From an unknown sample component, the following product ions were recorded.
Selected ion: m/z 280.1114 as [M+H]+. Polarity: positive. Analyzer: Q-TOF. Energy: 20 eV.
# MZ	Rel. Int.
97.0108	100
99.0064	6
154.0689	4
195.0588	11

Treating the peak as [M+H]+ leaves a neutral of 280.1114 - 1.0073 = 279.1041 Da.
Elemental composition C13H17N3O2S (-0.1 ppm, RDBE 7), picked from 24 formulas within 10 ppm.
Annotated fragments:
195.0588 C9H11N2OS+, loss of C4H7NO
154.0689 C8H12NS+, loss of C5H6N2O2
97.0108 C5H5S+, loss of C8H13N3O2
Fragments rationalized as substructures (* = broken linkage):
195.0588 *NC(=O)C(C)N(C)Cc1cccs1
154.0689 *C(C)N(C)Cc1cccs1
97.0108 *Cc1cccs1
The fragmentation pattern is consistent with Cc1cc(NC(=O)C(C)N(C)Cc2cccs2)on1, formula C13H17N3O2S.
